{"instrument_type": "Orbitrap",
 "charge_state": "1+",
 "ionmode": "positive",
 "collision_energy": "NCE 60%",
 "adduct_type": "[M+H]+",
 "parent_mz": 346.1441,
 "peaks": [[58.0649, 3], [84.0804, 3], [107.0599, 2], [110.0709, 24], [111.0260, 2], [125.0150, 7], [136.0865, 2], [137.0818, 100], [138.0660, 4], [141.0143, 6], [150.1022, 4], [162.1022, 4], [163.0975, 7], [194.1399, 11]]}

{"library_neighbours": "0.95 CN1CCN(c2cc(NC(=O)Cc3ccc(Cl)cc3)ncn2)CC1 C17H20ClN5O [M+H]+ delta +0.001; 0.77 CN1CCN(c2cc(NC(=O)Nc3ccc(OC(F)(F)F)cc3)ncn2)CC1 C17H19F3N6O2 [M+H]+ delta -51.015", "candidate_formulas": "C22H19NO3 (+1.0 ppm), C12H17F2N7O3 (+2.1 ppm), C10H22F2N5O4P (-2.7 ppm), C17H20ClN5O (+3.4 ppm), C13H25ClFNO6 (+4.0 ppm); 32 CHNOPSFCl formulas within 5 ppm", "formula": "C22H19NO3", "smiles": "CCOc1ccccc1NC(=O)c1ccccc1C(=O)c1ccccc1"}
